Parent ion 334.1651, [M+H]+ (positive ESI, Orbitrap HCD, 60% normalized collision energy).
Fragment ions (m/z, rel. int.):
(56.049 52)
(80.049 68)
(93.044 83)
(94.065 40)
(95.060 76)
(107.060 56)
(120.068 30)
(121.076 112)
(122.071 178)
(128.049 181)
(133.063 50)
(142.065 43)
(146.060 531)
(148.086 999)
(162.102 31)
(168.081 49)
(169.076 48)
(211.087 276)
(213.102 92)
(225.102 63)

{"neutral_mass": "333.1590", "precursor_ion": "C19H20N5O+", "fragments": "211.087 C13H11N2O+; 148.086 C8H10N3+; 128.049 C9H6N+", "formula": "C19H19N5O", "rdbe": "13", "groups": "amide; aniline nitrogen; benzene ring; pyridine", "smiles": "Cc1ccc(N2CC(N(C)C(=O)c3nccc4ccccc34)C2)nn1"}
